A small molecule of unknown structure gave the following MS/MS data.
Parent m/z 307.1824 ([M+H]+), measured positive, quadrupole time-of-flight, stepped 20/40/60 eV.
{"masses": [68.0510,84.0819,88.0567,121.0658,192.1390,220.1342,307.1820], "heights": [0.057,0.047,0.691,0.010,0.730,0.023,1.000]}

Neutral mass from [M+H]+: 307.1824 - 1.0073 = 306.1751 Da.
17 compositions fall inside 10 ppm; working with C17H23FN2O2 (+2.5 ppm; RDBE 7).
Fragment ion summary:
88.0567 C4H7FN+, loss of C13H17NO2
84.0819 C5H10N+, loss of C12H14FNO2; tetrahydropyridinium (piperidine type)
68.0510 C4H6N+, loss of C13H18FNO2
Fragment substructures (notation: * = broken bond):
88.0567 *C1CC(F)CN1
84.0819 *C1CCN(*)CC1
68.0510 *C1CNC(*)C1
It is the C17H23FN2O2 compound drawn as COc1cccc(C2CCN(C(=O)C3CC(F)CN3)CC2)c1.
